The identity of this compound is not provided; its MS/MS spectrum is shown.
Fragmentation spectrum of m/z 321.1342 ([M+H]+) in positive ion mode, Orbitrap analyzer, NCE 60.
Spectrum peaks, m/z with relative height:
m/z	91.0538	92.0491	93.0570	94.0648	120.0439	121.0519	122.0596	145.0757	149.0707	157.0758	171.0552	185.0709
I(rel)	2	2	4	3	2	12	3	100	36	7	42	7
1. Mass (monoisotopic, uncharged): 320.1273
2. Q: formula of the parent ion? C18H17N4O2+
3. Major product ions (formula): 185.0709 C11H9N2O+; 171.0552 C10H7N2O+; 157.0758 C10H9N2+; 149.0707 C8H9N2O+; 145.0757 C9H9N2+
4. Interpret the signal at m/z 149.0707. C8H9N2O+
5. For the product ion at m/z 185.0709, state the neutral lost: C7H8N2O
6. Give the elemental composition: C18H16N4O2
7. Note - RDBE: 13
8. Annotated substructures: amide, benzene ring, pyridine
9. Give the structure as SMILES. O=C(Cn1nc(C2CC2)ccc1=O)Nc1cccc2ncccc12
